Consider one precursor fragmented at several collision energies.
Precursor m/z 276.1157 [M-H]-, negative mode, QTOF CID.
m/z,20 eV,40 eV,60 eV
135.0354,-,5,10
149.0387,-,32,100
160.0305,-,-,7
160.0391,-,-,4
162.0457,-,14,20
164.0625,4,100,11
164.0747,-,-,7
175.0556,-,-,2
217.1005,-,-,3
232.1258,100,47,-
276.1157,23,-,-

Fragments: 232.1258 C13H15FN3-, 164.0625 C8H7FN3-, 162.0457 C8H5FN3-
Formula: C14H16FN3O2
Smiles: C1CC(C(=O)O)CN(c2nc3c(F)cccc3n2C)C1
